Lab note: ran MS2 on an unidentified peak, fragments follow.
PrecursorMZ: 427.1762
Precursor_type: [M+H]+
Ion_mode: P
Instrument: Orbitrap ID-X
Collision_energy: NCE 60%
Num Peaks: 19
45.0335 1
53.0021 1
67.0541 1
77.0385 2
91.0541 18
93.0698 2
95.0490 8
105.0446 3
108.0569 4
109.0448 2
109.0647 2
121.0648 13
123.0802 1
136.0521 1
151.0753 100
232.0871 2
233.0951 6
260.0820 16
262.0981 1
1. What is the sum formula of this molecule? C25H22N4O3
2. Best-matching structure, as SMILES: COc1cc(CNC(=O)c2cnc(-c3ccccc3)nc2-c2ccncc2)cc(OC)c1
